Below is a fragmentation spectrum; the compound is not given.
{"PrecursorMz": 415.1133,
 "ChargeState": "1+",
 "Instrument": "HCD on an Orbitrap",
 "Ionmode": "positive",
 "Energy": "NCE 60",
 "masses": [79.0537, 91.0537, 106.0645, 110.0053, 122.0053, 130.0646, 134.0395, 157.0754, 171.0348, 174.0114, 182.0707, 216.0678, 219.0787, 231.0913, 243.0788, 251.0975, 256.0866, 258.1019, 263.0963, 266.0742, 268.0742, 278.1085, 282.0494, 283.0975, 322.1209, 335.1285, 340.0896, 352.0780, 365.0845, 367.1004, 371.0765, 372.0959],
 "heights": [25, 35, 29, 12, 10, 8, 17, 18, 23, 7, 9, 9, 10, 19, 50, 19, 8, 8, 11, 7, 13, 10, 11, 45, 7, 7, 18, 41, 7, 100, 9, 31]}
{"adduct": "[M+H]+", "neutral_mass": "414.1063", "precursor_ion": "C22H16FN6S+", "fragments": "243.0788 C11H8FN6+; 171.0348 C10H4FN2+; 91.0537 C7H7+; 79.0537 C6H7+", "formula": "C22H15FN6S", "rdbe": "18", "groups": "benzene ring; thiophene; pyrimidine; aryl fluoride", "smiles": "Cc1ccc(-n2nnnc2-c2cnc(-c3cccs3)nc2-c2ccccc2F)cc1"}
